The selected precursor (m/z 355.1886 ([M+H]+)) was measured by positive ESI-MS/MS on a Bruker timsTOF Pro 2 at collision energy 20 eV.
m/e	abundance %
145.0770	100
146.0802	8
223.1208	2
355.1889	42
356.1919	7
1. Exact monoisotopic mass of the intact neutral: 354.1804
2. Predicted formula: C18H22N6O2
3. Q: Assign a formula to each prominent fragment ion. 145.0770 C9H9N2+
4. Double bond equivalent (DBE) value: 11
5. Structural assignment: CC(=O)NC1(c2nc(C)no2)CCN(Cc2cnc3ccc(C)cn23)C1
